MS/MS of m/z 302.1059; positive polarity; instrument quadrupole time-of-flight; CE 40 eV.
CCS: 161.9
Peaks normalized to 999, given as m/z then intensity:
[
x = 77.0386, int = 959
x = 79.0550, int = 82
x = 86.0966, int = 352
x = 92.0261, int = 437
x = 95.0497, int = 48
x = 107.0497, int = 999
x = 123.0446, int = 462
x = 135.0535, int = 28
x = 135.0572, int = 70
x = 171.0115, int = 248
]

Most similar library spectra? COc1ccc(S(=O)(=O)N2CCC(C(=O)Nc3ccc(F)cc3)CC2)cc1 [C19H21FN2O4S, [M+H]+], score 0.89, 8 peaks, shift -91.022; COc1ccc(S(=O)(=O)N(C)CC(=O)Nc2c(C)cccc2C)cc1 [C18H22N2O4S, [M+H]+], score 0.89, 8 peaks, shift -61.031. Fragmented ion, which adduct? [M+H]+. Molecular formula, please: C13H19NO5S. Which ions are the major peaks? 171.0115 C7H7O3S+; 107.0497 C7H7O+; 92.0261 C6H4O+; 86.0966 C5H12N+; 77.0386 C6H5+. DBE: 5. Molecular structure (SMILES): COc1ccc(S(=O)(=O)N(CC(=O)O)CC(C)C)cc1.
